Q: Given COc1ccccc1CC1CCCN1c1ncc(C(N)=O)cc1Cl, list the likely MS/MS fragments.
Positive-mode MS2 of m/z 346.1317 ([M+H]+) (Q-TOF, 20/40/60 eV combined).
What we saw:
346.1321 100 C18H21ClN3O2+
184.0279 96 C7H7ClN3O+
91.0543 65 C7H7+
121.0652 51 C8H9O+
167.0011 12 C7H4ClN2O+
111.9952 9 C5H3ClN+
175.1124 9 C12H15O+
155.0018 8 C6H4ClN2O+
139.0064 8 C6H4ClN2+
93.0699 7 C7H9+
172.0281 5 C6H7ClN3O+
147.0807 5 C10H11O+
160.0888 4
141.0218 3 C6H6ClN2+
